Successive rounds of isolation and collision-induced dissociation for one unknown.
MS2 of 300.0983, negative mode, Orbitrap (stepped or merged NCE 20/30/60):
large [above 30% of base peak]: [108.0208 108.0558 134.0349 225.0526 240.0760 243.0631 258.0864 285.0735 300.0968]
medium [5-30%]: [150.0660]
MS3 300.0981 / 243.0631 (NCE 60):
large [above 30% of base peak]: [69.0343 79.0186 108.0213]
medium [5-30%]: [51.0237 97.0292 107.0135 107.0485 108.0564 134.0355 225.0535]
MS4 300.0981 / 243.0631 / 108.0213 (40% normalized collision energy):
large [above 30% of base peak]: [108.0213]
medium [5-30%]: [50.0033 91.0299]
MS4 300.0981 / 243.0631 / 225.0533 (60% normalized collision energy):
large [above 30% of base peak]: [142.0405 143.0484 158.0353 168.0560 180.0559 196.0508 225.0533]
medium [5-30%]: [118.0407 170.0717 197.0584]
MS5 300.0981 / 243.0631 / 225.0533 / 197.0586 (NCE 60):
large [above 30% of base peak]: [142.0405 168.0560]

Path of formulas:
C15H14N3O4-, minus C3H5O gives C12H9N3O3-, minus H2O gives C12H7N3O2-, minus CO gives C11H7N3O-
Precursor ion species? [M-H]-
Anyone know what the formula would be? C15H15N3O4
Structure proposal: COc1ccc(Oc2ncccc2NC(C)=O)c(C(N)=O)c1
